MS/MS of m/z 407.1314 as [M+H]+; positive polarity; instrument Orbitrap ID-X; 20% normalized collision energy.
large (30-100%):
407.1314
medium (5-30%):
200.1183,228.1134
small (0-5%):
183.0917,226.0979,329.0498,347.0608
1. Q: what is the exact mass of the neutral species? 406.1241
2. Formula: C22H16F2N4O2
3. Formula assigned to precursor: C22H17F2N4O2+
4. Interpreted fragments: 228.1134 C13H14N3O+; 200.1183 C12H14N3+
5. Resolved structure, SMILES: C#Cc1cc(F)c(NC(=O)C(=O)N2CC=C(c3c[nH]c4ncccc34)CC2)c(F)c1
